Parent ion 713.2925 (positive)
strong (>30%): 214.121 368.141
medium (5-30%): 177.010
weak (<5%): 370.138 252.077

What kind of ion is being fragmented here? [2M+Na]+. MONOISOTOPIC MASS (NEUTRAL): 345.1511. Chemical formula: C18H23N3O2S. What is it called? 1-(2,3-dihydro-1H-inden-1-yl)-1-(3-hydroxypropyl)-3-[(5-methyl-1,3-thiazol-2-yl)methyl]urea. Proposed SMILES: Cc1cnc(CNC(=O)N(CCCO)C2CCc3ccccc32)s1. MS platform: Bruker timsTOF Pro 2. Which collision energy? 60 eV. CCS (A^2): 265.0.
